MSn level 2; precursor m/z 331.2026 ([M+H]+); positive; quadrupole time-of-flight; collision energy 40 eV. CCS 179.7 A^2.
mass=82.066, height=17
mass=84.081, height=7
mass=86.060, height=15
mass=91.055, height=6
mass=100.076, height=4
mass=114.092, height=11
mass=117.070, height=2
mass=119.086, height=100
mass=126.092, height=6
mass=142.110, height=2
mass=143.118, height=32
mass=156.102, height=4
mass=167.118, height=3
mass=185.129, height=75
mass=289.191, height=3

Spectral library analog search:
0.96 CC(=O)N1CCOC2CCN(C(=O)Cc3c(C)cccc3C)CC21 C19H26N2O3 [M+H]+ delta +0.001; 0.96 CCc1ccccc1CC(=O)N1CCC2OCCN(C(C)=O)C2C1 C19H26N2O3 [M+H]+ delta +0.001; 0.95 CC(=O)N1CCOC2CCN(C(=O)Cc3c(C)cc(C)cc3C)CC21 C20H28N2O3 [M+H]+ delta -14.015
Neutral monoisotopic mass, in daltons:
330.1943
Assigned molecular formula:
C19H26N2O3
Peaks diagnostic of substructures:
100.076 = methylene-morpholinium; 91.055 = benzyl/tropylium; 84.081 = tetrahydropyridinium (piperidine type)
Suggested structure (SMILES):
CC(=O)N1CCOC2CCN(C(=O)Cc3cc(C)ccc3C)CC21
